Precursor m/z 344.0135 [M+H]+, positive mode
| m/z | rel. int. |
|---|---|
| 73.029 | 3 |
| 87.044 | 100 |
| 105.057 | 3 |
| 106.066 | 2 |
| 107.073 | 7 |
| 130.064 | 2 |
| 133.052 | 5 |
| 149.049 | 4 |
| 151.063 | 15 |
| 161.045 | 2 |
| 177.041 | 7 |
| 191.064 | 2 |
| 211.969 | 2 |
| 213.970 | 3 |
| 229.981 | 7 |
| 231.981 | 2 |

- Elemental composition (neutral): C13H14BrNO5
- Which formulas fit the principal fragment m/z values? 229.981 C8H9BrNO2+; 151.063 C8H9NO2+; 149.049 C8H7NO2+; 133.052 C8H7NO+; 107.073 C7H9N+; 87.044 C4H7O2+; 73.029 C3H5O2+
- 2D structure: Cc1c(NC(=O)C2COCCO2)cc(Br)cc1C(=O)O
- Instrument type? Bruker timsTOF Pro 2
- CE: 40 eV
- CCS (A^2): 171.2
